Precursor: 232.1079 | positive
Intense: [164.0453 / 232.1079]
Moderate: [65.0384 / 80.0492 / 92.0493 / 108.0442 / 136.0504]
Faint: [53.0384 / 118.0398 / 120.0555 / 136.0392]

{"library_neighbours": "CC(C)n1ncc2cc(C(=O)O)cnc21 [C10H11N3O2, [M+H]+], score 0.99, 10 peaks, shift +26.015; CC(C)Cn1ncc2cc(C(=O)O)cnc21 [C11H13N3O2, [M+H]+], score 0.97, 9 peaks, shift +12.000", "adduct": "[M+H]+", "formula": "C12H13N3O2", "fragments": "164.0453 C7H6N3O2+, 136.0504 C6H6N3O+, 118.0398 C6H4N3+, 53.0384 C4H5+", "smiles": "n1cc2cc(C(=O)O)cnc2n1C1CCCC1", "name": "1-cyclopentyl-1H-pyrazolo[3,4-b]pyridine-5-carboxylic acid", "instrument": "Orbitrap ID-X", "collision_energy": "merged NCE 20/30/60"}
